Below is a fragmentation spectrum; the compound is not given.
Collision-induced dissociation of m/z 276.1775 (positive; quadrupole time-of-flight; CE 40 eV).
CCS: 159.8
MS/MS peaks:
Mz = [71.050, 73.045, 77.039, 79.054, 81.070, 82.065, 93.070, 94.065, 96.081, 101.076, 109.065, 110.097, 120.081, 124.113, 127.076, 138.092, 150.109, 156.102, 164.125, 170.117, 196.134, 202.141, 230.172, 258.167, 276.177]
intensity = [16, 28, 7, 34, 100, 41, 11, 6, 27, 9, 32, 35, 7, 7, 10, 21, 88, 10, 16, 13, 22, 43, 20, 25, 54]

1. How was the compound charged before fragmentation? [M+H]+
2. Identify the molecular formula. C14H23F2NO2
3. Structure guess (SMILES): CCC(CC(F)F)CN1CCC2(CC1)CC2C(=O)O
4. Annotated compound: 6-(2-ethyl-4,4-difluorobutyl)-6-azaspiro[2.5]octane-1-carboxylic acid
